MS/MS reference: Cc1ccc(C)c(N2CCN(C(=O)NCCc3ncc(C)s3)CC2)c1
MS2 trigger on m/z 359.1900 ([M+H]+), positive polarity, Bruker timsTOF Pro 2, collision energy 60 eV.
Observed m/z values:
[126.038,1000] C6H8NS+,[169.044,262] C7H9N2OS+,[148.113,251] C10H14N+,[73.011,171],[113.030,168] C5H7NS+,[133.090,161] C9H11N+,[132.082,106] C9H10N+,[131.075,56],[146.097,48] C10H12N+,[105.071,36] C8H9+
[191.155,33] C12H19N2+,[118.066,27] C8H8N+
